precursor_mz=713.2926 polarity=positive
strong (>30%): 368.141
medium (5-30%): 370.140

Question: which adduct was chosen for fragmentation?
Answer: [2M+Na]+
Question: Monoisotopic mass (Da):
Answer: 345.1511
Question: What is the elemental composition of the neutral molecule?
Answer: C18H23N3O2S
Question: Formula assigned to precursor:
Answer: C36H46N6NaO4S2+
Question: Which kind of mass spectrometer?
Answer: Bruker timsTOF Pro 2
Question: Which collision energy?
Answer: stepped 20/40/60 eV
Question: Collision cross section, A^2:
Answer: 262.6
